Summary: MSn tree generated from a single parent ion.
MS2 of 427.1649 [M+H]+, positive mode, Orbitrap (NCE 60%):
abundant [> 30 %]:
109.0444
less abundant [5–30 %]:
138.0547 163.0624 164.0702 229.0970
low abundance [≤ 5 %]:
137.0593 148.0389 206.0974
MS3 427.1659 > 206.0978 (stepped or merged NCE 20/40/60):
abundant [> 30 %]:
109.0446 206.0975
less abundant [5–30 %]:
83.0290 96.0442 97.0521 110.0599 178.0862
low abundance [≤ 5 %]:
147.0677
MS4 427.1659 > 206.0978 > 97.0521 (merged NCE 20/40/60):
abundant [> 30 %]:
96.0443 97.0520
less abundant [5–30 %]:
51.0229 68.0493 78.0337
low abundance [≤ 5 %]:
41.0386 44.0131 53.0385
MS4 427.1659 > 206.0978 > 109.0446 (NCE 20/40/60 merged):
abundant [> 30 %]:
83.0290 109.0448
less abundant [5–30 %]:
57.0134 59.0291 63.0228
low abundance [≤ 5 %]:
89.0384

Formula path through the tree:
C23H24FN2O5+ -(C11H11NO4)-> C12H13FNO+ -(C7H6F)-> C5H7NO+
C23H24FN2O5+ -(C11H11NO4)-> C12H13FNO+ -(C5H7NO)-> C7H6F+
State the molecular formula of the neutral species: C23H23FN2O5. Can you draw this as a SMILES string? COc1ccc(NC(=O)Cn2cc(OCc3ccccc3F)c(=O)cc2C)c(OC)c1.
